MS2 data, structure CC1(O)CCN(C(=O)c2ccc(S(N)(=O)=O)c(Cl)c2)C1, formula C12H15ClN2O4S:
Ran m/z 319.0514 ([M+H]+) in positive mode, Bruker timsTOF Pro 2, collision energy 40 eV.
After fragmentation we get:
Strong: m/z 217.968 [C7H5ClNO3S+], 154.990, 154.006 [C7H5ClNO+]
Medium: m/z 126.995, 172.946 [C6H2ClO2S+], 108.985 [C6H2Cl+], 99.000, 126.011 [C6H5ClN+]
Weak: m/z 142.990, 189.973 [C6H5ClNO2S+], 90.035 [C6H4N+]
Collision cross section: 175.3
